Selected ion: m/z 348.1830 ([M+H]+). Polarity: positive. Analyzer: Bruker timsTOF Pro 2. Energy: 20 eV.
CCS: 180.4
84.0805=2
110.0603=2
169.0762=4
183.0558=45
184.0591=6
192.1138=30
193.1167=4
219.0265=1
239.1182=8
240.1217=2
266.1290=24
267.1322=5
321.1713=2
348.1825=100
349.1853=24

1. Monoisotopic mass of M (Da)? 347.1746
2. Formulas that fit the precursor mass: C17H22FN5O2 (-0.1 ppm), C20H21N5O (+3.2 ppm), C10H27FN5O5P (+6.7 ppm), C17H27F2NO2S (+7.7 ppm), C12H28F2N3O4P (-8.1 ppm); 37 CHNOPSFCl formulas within 10 ppm
3. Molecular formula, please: C20H21N5O
4. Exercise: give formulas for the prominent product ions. 266.1290 C16H16N3O+; 239.1182 C15H15N2O+; 192.1138 C10H14N3O+; 183.0558 C11H7N2O+; 169.0762 C11H9N2+
5. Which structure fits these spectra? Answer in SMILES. c1cccc2c1cc(C(=O)N1CCCC(n3cc(C)cn3)C1)n2CC#N
